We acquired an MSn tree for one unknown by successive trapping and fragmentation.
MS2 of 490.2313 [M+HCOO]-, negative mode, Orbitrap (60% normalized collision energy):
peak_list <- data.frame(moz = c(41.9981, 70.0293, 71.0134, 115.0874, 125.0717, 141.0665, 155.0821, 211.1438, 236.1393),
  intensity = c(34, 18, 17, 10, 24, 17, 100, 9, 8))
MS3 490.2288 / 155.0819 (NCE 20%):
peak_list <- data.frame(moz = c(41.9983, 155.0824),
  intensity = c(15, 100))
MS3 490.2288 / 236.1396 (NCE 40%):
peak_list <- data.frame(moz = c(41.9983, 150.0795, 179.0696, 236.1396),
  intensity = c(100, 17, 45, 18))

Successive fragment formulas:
C23H32N5O7-, minus C16H21N3O5 gives C7H11N2O2-
C23H32N5O7-, minus C11H14N2O5 gives C12H18N3O2-
{"formula": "C22H31N5O5", "smiles": "CC(C)CC(NC(=O)OCc1ccccc1)C(=O)NC(C(=O)NCC(=O)C=[N+]=[N-])C(C)C", "name": "Z-Lvg-chn2"}
